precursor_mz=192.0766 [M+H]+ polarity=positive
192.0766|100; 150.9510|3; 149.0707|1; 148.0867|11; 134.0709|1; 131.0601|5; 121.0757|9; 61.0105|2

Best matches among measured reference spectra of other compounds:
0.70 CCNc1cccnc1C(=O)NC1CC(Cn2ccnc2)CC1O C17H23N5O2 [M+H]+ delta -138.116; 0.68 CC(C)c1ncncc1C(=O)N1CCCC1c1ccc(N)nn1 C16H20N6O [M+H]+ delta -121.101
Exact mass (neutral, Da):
191.0695
Which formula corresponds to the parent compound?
C9H9N3O2
Report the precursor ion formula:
C9H10N3O2+
Which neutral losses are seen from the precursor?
CO2 (carbon dioxide) to 148.0867
Structure, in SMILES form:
Cc1cnc2nn(CC(=O)O)cc2c1
Instrument:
Orbitrap ID-X
CE:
NCE 20
